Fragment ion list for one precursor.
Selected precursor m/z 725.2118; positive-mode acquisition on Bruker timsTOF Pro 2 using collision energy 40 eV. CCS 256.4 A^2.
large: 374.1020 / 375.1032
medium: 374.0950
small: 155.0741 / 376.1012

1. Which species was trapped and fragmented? [2M+Na]+
2. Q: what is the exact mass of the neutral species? 351.1107
3. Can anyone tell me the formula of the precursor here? C40H34N2NaO10+
4. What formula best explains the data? C20H17NO5
5. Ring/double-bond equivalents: 13
6. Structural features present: amide, benzene ring
7. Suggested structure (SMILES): c12cc(CC)ccc1oc(C(=O)NCc1ccc3c(c1)OCO3)cc2=O
